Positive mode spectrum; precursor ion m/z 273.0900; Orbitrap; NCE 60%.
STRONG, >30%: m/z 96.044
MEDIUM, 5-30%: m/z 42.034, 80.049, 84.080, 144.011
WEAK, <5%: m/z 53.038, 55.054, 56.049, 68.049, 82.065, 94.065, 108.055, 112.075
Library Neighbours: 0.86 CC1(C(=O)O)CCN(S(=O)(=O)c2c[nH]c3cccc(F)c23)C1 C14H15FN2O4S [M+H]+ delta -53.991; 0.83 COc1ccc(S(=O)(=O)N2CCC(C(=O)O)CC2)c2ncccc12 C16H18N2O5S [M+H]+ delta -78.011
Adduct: [M+H]+
Neutral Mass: 272.0831
Formula: C11H16N2O4S
Fragments: 144.011 C5H6NO2S+; 96.044 C5H6NO+; 84.080 C5H10N+; 82.065 C5H8N+; 80.049 C5H6N+; 53.038 C4H5+; 42.034 C2H4N+
Groups: carboxylic acid; sulfonamide; piperidine
Name: 1-[(1-methyl-1H-pyrrol-3-yl)sulfonyl]piperidine-4-carboxylic acid
Smiles: Cn1ccc(S(=O)(=O)N2CCC(C(=O)O)CC2)c1
